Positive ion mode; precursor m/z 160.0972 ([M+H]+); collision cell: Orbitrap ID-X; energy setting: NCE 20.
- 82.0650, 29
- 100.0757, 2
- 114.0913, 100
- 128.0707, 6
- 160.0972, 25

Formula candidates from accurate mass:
C7H13NO3 (+2.4 ppm)
Formula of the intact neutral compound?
C7H13NO3
Peak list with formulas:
128.0707 C6H10NO2+; 114.0913 C6H12NO+; 82.0650 C5H8N+
Pathway, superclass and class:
Alkaloids; Ornithine alkaloids; Pyrrolidine alkaloids
Which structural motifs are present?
carboxylic acid, methoxy, tertiary amine, pyrrolidine
Deduced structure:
C1C(OC)CC(C(=O)O)N1C
What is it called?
(2S,4S)-4-Methoxy-1-methylpyrrolidine-2-carboxylic acid
